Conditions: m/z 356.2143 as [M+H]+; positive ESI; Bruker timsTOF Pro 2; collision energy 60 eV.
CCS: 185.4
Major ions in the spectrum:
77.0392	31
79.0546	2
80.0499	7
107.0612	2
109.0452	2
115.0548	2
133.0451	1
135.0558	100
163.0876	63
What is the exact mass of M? 355.2060
Exercise: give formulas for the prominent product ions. 163.0876 C9H11N2O+, 135.0558 C7H7N2O+, 80.0499 C5H6N+
Which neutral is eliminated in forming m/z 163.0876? C12H16FN
Predicted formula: C21H26FN3O
Can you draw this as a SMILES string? CCn1nc(C(=O)NC2(C(C)(C)c3ccc(F)cc3)CC2)cc1C1CC1
